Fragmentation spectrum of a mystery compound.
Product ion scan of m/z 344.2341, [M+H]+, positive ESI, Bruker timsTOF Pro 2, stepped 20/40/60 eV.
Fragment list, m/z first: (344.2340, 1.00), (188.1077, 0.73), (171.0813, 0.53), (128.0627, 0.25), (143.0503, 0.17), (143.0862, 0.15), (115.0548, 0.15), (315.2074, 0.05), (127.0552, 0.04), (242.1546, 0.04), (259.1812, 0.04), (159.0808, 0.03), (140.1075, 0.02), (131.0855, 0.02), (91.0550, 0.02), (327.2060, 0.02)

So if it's [M+H]+, the molecule itself is 344.2341 - 1.0073 = 343.2268 Da.
Candidates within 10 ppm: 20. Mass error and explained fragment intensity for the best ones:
C11H31FN7O2P +2.1 ppm, 77%
C20H29N3O2 +2.5 ppm, 99%
C10H27F2N9O2 +3.6 ppm, 70%
C15H30ClN7 +5.0 ppm, 72%
Best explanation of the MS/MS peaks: C20H29N3O2 (+2.5 ppm, RDBE 8).
Fragment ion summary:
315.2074 C19H27N2O2+, loss of CH3N
188.1077 C12H14NO+, loss of C8H16N2O
171.0813 C12H11O+, loss of C8H19N3O
143.0862 C11H11+, loss of C9H19N3O2
143.0503 C10H7O+, loss of C10H23N3O
128.0627 C10H8+, loss of C10H22N3O2
115.0548 C9H7+, loss of C11H23N3O2
Portions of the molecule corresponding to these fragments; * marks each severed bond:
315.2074 *C1CCCc2ccc(C(=O)N3CC(C)(C)OC4(CNC4)C3)cc21
188.1077 *C(=O)c1ccc2c(c1)C(CN)CCC2
171.0813 *CC1CCCc2ccc(C(*)=O)cc21
143.0862 *CC1CCCc2ccc(*)cc21
With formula C20H29N3O2, the structure that explains the spectrum is CC1(C)CN(C(=O)c2ccc3c(c2)C(CN)CCC3)CC2(CNC2)O1.
